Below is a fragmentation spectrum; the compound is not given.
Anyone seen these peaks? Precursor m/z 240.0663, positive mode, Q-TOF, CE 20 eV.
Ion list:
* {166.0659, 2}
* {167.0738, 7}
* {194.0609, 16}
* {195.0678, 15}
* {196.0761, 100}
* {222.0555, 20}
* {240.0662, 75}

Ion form [M+H]+; neutral M computed as 240.0663 - 1.0073 = 239.0590.
10 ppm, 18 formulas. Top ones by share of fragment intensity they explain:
C14H9NO3 +3.3 ppm, 100%
C6H13N3O5S +6.0 ppm, 100%
C8H10N5O2P +7.6 ppm, 95%
Result: C14H9NO3 (+3.3 ppm, RDBE 11). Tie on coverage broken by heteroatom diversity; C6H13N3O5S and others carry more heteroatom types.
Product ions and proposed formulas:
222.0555 C14H8NO2+, loss of water (H2O)
196.0761 C13H10NO+, loss of carbon dioxide (CO2)
195.0678 C13H9NO+, loss of CHO2
194.0609 C13H8NO+, loss of formic acid (or H2O + CO) (CH2O2)
167.0738 C12H9N+, loss of C2HO3
Answer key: 3-phenyl-2,1-benzoxazole-5-carboxylic acid (C14H9NO3); SMILES O=C(O)c1ccc2noc(-c3ccccc3)c2c1
